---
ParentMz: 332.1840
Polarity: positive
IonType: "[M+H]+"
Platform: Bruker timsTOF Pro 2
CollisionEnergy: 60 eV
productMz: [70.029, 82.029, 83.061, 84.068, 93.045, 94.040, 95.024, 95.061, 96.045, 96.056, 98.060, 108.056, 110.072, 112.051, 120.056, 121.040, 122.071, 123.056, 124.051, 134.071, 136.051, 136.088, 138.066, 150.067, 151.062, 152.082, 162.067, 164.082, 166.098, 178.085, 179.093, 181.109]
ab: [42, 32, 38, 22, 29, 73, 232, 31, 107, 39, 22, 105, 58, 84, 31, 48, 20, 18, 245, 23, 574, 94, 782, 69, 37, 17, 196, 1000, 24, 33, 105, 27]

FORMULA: C15H21N7O2
SMILES: CCOc1ccnc(N2CCN(C(=O)C(C)n3cncn3)CC2)n1
